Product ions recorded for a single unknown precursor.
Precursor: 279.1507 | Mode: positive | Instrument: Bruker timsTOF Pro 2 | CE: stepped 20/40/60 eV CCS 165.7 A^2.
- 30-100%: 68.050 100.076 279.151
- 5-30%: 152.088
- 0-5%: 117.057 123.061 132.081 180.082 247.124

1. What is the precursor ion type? [M+H]+
2. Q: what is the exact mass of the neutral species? 278.1431
3. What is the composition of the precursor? C15H20FN2O2+
4. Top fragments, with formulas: 247.124 C14H16FN2O+; 152.088 C9H11FN+; 123.061 C8H8F+; 100.076 C5H10NO+; 68.050 C4H6N+
5. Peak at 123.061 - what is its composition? C8H8F+
6. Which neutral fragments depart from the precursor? CH4O (methanol) to 247.124
7. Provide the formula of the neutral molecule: C15H19FN2O2
8. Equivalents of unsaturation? 7
9. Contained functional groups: amide, methoxy, secondary amine, benzene ring, pyrrolidine, aryl fluoride
10. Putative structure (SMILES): COC1CNC(C(=O)N2CCc3cc(F)ccc3C2)C1
